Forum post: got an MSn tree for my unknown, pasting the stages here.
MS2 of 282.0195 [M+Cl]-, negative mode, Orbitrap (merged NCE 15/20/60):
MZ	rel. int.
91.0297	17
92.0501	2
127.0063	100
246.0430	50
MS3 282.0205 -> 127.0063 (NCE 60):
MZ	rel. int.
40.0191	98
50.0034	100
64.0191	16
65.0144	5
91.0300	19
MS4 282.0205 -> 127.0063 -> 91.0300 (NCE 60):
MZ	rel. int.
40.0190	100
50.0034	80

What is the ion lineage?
C12H10Cl2N3O- -(C7H6ClNO)-> C5H4ClN2- -(ClH)-> C5H3N2-
Q: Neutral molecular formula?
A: C12H10ClN3O
Q: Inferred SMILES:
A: O=C(Nc1ccccc1)Nc1ccnc(Cl)c1
Q: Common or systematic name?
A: Forchlorfenuron
